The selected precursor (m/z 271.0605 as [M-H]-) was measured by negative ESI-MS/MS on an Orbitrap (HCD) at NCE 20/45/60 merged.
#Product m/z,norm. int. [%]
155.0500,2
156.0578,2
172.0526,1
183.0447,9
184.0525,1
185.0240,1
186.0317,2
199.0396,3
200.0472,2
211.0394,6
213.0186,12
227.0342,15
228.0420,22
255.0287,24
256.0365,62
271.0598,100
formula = C15H12O5
fragments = 256.0365 C14H8O5-, 255.0287 C14H7O5-, 228.0420 C13H8O4-
class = Phenylpropanoids and polyketides / Coumarins and derivatives
np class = Shikimates and Phenylpropanoids / Coumarins
smiles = COc1cc(O)c2c(=O)oc3cc(O)cc(C)c3c2c1
name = Alternariol monomethyl ether
main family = Pleosporaceae
